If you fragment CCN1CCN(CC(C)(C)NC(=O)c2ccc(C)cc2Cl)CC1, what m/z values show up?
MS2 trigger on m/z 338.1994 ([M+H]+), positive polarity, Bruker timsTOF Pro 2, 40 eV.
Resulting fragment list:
High (above 30% of base peak): 224.0846, 153.0111. Mid (5-30%): 170.0376, 152.0269, 169.1710, 84.0820, 112.1130. Low (below 5%): 125.0164, 113.1091, 140.1318.
